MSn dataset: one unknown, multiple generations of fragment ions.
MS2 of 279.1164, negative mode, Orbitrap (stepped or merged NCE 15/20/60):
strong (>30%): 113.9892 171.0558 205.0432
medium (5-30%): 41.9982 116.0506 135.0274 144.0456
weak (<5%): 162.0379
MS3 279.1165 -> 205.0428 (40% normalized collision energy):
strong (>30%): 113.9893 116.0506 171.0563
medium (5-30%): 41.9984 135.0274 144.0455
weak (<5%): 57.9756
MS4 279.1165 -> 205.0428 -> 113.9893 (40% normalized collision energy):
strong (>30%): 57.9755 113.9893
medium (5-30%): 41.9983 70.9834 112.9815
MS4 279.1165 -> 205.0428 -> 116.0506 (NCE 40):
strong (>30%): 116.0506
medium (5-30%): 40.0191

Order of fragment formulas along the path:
C14H19N2O2S- -(C4H10O)-> C10H9N2OS- -(C7H7)-> C3H2N2OS-
C14H19N2O2S- -(C4H10O)-> C10H9N2OS- -(C2H3NOS)-> C8H6N-
Question: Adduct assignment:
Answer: [M-H]-
Question: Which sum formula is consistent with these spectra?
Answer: C14H20N2O2S
Question: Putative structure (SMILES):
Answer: CC(C)(C)OC(=O)NC(Cc1ccccc1)C(N)=S
